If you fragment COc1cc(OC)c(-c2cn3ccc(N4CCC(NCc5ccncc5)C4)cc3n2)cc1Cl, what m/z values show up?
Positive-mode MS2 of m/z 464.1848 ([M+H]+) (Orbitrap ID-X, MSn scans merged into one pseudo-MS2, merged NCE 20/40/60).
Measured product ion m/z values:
mz,intensity
65.039,22
92.049,33
123.055,15
133.076,13
147.092,33
194.071,27
196.087,31
208.087,16
229.040,38
230.048,15
258.043,71
272.059,61
287.046,14
300.054,17
301.062,77
302.070,35
315.077,100
316.085,99
330.100,14
464.185,92
